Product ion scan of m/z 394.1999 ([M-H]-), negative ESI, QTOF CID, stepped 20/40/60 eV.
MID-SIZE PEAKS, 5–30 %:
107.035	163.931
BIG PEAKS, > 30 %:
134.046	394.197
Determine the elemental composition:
C20H25N7O2
What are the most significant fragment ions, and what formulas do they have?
134.046 C5H4N5-
Anything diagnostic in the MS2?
134.046 = deprotonated adenine
DBE:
12
Report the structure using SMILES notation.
Cc1ccc(CN2CCOCC2)cc1NC(=O)C(C)n1cnc2c(N)ncnc21
